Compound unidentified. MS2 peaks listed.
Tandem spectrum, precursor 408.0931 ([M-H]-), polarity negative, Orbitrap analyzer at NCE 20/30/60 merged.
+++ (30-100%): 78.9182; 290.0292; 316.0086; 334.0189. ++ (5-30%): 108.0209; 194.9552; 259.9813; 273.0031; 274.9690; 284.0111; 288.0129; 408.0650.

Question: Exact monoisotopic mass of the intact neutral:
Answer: 409.1001
Question: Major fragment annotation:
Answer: 334.0189 C14H13BrN3O2-; 316.0086 C14H11BrN3O-; 290.0292 C13H13BrN3-; 288.0129 C13H11BrN3-; 78.9182 Br-
Question: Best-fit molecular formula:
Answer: C18H24BrN3O3
Question: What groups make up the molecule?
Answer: amide; aniline nitrogen; carbamate; benzene ring; piperidine; pyrrolidine; aryl bromide
Question: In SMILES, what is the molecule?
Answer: C(=O)(OC(C)(C)C)N1C2CCC(C2)C1C(=O)Nc1ccc(Br)cc1N
